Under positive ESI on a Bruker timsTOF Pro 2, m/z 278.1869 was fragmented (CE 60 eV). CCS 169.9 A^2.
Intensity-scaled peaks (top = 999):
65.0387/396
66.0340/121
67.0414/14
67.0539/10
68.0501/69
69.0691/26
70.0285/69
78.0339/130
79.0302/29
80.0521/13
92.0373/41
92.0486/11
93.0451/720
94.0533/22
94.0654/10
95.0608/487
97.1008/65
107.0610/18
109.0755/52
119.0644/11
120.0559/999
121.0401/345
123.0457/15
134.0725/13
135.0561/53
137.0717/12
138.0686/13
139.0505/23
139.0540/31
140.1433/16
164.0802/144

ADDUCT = [M+H]+
NEUTRAL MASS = 277.1790
PRECURSOR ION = C15H24N3O2+
FRAGMENTS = 120.0559 C6H6N3+; 95.0608 C5H7N2+; 93.0451 C5H5N2+
FORMULA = C15H23N3O2
RDBE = 6
GROUPS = amide, alcohol
SMILES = Cc1ccc(C(=O)N(CCO)CC2CCCCC2)nn1
